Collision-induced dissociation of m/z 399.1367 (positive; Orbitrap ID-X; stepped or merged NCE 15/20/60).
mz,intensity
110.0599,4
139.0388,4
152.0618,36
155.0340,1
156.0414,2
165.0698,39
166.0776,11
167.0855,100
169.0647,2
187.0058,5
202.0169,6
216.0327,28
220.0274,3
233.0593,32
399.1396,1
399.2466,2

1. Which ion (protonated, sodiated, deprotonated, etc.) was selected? [M+H]+
2. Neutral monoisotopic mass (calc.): 398.1300
3. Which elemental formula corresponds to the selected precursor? C21H23N2O4S+
4. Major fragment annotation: 167.0855 C13H11+, 165.0698 C13H9+, 152.0618 C12H8+
5. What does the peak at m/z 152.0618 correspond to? C12H8+
6. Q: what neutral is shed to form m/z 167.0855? C8H12N2O4S
7. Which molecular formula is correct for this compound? C21H22N2O4S
8. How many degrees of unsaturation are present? 12
9. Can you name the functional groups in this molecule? amide, sulfonamide, benzene ring, furan
10. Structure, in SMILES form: Cc1oc(C)c(S(N)(=O)=O)c1C(=O)N(C)Cc1ccccc1-c1ccccc1
